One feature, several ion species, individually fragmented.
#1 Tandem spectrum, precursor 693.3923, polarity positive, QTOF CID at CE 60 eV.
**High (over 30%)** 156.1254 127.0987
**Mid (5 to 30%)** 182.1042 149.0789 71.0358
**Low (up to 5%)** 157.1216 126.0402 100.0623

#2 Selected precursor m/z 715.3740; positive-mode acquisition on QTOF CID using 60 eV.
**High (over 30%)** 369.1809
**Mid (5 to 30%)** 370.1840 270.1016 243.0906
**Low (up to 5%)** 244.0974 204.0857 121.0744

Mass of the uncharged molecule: 346.1925 from 693.3923 as [2M+H]+, 346.1924 from 715.3740 as [2M+Na]+.
Question: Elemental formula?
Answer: C17H23FN6O
Question: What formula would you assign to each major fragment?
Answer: from the [2M+H]+ precursor, 156.1254 C6H14N5+; 127.0987 C5H11N4+; 71.0358 CH3N4+
Question: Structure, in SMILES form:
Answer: CCCCn1nnnc1CNC(=O)NCC1(c2cccc(F)c2)CC1
